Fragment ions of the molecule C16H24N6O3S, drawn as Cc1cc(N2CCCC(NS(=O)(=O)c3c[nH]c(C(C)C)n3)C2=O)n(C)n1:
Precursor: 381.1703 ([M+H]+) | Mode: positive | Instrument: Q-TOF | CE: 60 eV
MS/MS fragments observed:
95.0607 0.17 C5H7N2+
96.0684 0.10 C5H8N2+
110.0717 0.13 C5H8N3+
111.0921 0.13 C6H11N2+
112.0882 0.23 C5H10N3+
113.0715 0.20 C5H9N2O+
122.0718 0.19 C6H8N3+
124.0873 0.41 C6H10N3+
138.0664 0.10 C6H8N3O+
162.1029 0.10 C9H12N3+
164.1190 1.00 C9H14N3+
179.1296 0.38 C9H15N4+
